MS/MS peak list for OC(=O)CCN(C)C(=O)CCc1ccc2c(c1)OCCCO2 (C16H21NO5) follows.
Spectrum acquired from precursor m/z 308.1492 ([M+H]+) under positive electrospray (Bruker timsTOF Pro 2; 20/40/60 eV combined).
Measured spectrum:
104.0712	49	C4H10NO2+
123.0451	7	C7H7O2+
135.0450	32	C8H7O2+
163.0764	100	C10H11O2+
205.0871	16	C12H13O3+
290.1396	18	C16H20NO4+
308.1499	22	C16H22NO5+
CCS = 163.7
